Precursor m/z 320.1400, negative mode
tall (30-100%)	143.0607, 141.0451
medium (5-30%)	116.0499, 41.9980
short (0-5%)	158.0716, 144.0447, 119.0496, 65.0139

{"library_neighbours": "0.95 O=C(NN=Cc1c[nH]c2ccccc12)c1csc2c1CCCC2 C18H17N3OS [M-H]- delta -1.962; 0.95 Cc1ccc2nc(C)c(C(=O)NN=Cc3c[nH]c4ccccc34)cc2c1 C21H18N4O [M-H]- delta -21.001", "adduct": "[M-H]-", "candidate_formulas": "C19H19N3O2 (-1.4 ppm), C10H21FN7O2P (-1.7 ppm), C11H21ClFN7O (-2.3 ppm); 18 CHNOPSFCl formulas within 5 ppm", "formula": "C19H19N3O2", "fragments": "143.0607 C9H7N2-; 141.0451 C9H5N2-; 41.9980 CNO-", "diagnostic_ions": "41.9980 = cyanate", "rdbe": "12", "groups": "amide; methoxy; benzene ring; indole", "smiles": "COc1ccc(CCC(=O)NN=Cc2c[nH]c3ccccc23)cc1", "instrument": "Orbitrap ID-X", "collision_energy": "NCE 60%"}
